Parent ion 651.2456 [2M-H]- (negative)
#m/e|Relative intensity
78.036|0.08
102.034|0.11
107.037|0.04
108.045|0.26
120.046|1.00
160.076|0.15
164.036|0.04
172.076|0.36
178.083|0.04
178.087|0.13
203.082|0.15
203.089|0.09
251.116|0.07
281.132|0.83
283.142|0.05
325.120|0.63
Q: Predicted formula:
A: C18H18N2O4
Q: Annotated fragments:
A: 325.120 C18H17N2O4-, 281.132 C17H17N2O2-, 203.082 C11H11N2O2-, 178.087 C10H12NO2-, 172.076 C11H10NO-, 160.076 C10H10NO-, 120.046 C7H6NO-, 108.045 C6H6NO-
Q: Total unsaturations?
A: 11
Q: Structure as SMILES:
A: O=C(O)c1cccc(C(=O)NC2CCCOC2c2ccncc2)c1
Q: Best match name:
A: 3-{[(2R,3S)-2-(pyridin-4-yl)oxan-3-yl]carbamoyl}benzoic acid
Q: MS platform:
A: Bruker timsTOF Pro 2
Q: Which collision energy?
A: 60 eV
Q: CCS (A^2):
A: 254.1
